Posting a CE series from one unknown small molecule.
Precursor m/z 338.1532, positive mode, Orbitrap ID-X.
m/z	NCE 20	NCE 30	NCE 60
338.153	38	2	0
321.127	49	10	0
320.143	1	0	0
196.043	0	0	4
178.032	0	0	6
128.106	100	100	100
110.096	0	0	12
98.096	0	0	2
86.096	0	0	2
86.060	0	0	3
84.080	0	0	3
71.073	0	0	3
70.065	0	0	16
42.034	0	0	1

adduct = [M+H]+
fragments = 321.127 C16H21N2O3S+, 128.106 C7H14NO+, 110.096 C7H12N+, 70.065 C4H8N+
formula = C16H23N3O3S
smiles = CC1CN(CC(=O)Nc2sc3c(c2C(N)=O)CCC3)CC(C)O1
